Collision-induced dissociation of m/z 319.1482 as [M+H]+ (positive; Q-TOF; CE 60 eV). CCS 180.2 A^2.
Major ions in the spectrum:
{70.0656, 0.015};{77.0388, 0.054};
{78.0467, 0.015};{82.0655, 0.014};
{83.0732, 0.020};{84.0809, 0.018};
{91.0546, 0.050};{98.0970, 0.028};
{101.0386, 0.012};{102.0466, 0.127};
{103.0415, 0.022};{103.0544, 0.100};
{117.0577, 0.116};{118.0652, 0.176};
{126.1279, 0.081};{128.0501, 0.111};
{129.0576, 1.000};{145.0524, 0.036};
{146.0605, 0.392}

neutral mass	318.1402
precursor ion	C17H23N2O2S+
fragments	129.0576 C9H7N+; 128.0501 C9H6N+; 126.1279 C8H16N+; 91.0546 C7H7+; 77.0388 C6H5+
diagnostic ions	77.0388 = phenyl
formula	C17H22N2O2S
rdbe	8
groups	sulfonamide; benzene ring; pyridine; piperidine
smiles	CCCC1CCCN(S(=O)(=O)c2cccc3cnccc23)C1
